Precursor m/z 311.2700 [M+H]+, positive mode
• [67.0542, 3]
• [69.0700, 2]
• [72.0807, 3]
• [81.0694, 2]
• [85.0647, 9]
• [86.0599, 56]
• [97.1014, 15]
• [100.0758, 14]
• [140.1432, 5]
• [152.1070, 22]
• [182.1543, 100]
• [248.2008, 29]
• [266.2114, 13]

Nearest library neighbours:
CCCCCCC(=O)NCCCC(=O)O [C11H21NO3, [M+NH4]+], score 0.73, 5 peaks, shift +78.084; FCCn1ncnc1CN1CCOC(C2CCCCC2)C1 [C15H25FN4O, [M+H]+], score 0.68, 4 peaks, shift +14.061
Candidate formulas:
C18H34N2O2 (+2.2 ppm), C11H31FN8O (+7.2 ppm), C13H32F2N6 (-9.4 ppm)
What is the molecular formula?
C18H34N2O2
Losses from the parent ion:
C2H7N (dimethylamine or ethylamine) to 266.2114
Detected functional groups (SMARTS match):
amide, alcohol, tertiary amine
Write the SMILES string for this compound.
CN(C)CCN(CC1CCCCC1)C(=O)CC1(O)CCCC1
Instrument:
Bruker timsTOF Pro 2
CE:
40 eV
Collision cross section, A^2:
181.8
